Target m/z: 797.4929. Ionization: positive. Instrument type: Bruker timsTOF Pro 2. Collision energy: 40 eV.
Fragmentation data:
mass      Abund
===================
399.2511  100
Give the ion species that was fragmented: [2M+H]+
MolecularFormula: C21H30N6O2
Exercise: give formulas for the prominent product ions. 399.2511 C21H31N6O2+
Can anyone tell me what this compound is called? 3-benzyl-N-[2-(3,3-dimethylmorpholin-4-yl)ethyl]-5H,6H,7H,8H-[1,2,4]triazolo[4,3-a]pyrazine-7-carboxamide
SMILES: CC1(C)COCCN1CCNC(=O)N1CCn2c(Cc3ccccc3)nnc2C1
